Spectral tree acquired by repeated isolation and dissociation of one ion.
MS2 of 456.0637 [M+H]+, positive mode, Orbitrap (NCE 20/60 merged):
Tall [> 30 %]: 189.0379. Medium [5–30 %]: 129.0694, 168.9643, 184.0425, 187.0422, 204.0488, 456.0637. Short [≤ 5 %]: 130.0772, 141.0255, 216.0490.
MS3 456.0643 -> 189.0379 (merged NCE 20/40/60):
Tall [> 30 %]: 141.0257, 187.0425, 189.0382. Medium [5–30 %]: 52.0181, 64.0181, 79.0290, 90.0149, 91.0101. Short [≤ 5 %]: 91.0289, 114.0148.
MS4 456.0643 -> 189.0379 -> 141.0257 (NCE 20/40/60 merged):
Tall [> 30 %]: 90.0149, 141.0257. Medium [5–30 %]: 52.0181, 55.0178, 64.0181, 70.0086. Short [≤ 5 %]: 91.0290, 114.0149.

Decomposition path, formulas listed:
C18H18BrF3N5O+ -(C12H14BrNO)-> C6H4F3N4+ -(FHN2)-> C6H3F2N2+
{"formula": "C18H17BrF3N5O", "smiles": "c1cc2nnc(C(F)(F)F)n2nc1NCC1(c2cccc(Br)c2)CCOCC1"}
